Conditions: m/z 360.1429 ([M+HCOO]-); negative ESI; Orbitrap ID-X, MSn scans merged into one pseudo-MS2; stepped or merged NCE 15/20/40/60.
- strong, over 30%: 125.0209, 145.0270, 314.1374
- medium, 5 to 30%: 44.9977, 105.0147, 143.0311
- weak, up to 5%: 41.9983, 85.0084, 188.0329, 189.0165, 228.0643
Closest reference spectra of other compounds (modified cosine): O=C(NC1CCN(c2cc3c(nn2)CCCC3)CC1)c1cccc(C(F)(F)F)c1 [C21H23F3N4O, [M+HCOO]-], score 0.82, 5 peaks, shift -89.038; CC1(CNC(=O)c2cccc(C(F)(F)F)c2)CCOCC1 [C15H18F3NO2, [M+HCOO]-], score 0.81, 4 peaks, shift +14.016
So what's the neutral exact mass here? 315.1446
Possible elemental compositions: C11H26NO7P (0.0 ppm), C16H20F3NO2 (+0.3 ppm), C11H26FN3O2S2 (-1.1 ppm), C19H19F2NO (+3.9 ppm); 18 CHNOPSFCl formulas within 5 ppm
Neutral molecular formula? C16H20F3NO2
Which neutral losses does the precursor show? CH2O2 (formic acid from the adduct) to 314.1374
What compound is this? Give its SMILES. FC(F)c1ccc(C(=O)NC(C)(C)C2CCOCC2)cc1F
